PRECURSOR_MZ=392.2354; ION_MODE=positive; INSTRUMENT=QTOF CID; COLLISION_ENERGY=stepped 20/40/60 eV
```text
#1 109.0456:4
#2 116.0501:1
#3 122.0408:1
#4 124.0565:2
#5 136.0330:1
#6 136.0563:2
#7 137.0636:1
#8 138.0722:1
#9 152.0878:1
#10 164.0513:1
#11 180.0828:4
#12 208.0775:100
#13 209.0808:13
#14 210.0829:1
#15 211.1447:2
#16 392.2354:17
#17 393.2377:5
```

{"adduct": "[M+H]+", "candidate_formulas": "C22H34NO3P (+1.3 ppm), C21H30FN3O3 (+2.6 ppm), C17H29N9S (+3.7 ppm), C16H31ClFN7O (+4.8 ppm), C17H33N3O7 (-9.5 ppm); 45 CHNOPSFCl formulas within 10 ppm", "formula": "C21H30FN3O3", "fragments": "208.0775 C11H11FNO2+, 180.0828 C10H11FNO+, 109.0456 C7H6F+", "smiles": "CC(C)N(C)C(=O)C1CCN(C(=O)c2ccc(N3CCOCC3)c(F)c2)CC1", "name": "1-[3-fluoro-4-(morpholin-4-yl)benzoyl]-N-methyl-N-(propan-2-yl)piperidine-4-carboxamide"}
